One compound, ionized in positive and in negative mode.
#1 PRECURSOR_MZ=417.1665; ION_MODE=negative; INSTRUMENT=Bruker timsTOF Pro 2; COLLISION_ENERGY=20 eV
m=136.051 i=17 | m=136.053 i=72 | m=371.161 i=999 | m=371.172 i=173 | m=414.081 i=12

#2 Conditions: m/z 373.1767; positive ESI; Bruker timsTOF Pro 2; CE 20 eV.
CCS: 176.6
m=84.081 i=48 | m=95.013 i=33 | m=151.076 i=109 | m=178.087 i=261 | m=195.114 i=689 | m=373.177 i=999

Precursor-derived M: 372.1683 from 417.1665 as [M+HCOO]-, 372.1694 from 373.1767 as [M+H]+.
{"formula": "C20H24N2O5", "fragments": "from the [M+H]+ precursor, 195.114 C10H15N2O2+, 178.087 C10H12NO2+, 151.076 C9H11O2+, 95.013 C5H3O2+, 84.081 C5H10N+", "smiles": "COc1ccc(CC(=O)NC2CCN(C(=O)c3ccoc3)CC2)cc1OC"}
